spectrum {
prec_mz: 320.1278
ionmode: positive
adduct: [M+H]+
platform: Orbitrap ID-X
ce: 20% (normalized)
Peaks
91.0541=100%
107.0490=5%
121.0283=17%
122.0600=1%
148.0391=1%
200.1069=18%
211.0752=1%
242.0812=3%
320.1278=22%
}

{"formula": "C20H17NO3", "diagnostic_ions": "91.0541 = benzyl/tropylium", "rdbe": "13", "smiles": "O=C(Nc1ccc(O)cc1)c1ccccc1OCc1ccccc1"}
